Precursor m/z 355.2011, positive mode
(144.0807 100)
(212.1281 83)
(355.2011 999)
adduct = [M+H]+
candidate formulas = C13H30N4O5S (+0.4 ppm), C21H26N2O3 (-1.5 ppm), C16H26F4N2O2 (+2.2 ppm), C14H26N8OS (-3.4 ppm), C18H27FN2O4 (-4.7 ppm); 21 CHNOPSFCl formulas within 5 ppm
formula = C21H26N2O3
fragments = 212.1281 C11H18NO3+, 144.0807 C10H10N+
class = Alkaloids and derivatives > Yohimbine alkaloids
np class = Alkaloids; Tryptophan alkaloids; Yohimbine-like alkaloids
smiles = COC(=O)C1C(O)CCC2CN3CCc4c([nH]c5ccccc45)C3CC21
reported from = Catharanthus roseus, Rauvolfia serpentina, Uncaria callophylla, among others
instrument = Orbitrap ID-X
collision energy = NCE 20
